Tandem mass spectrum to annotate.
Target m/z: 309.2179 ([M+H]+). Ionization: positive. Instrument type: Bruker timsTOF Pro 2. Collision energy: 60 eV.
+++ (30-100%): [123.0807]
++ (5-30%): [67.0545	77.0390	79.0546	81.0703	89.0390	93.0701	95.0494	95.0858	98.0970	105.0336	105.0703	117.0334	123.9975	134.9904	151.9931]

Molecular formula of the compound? C17H28N2O3
Identify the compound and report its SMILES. Cc1cc(C(C)C(=O)N2CCN(CC(C)(C)O)CC2)c(C)o1
